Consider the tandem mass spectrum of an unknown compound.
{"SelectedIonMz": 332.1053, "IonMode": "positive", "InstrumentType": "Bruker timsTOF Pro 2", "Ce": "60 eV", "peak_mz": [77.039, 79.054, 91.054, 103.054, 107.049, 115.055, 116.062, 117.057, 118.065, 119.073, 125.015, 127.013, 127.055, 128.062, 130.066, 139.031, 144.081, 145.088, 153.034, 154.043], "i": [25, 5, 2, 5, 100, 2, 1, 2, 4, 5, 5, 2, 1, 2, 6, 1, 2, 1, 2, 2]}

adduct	[M+H]+
formula	C18H18ClNO3
smiles	O=C(Cc1ccc(O)cc1)N1CCOC(c2cccc(Cl)c2)C1
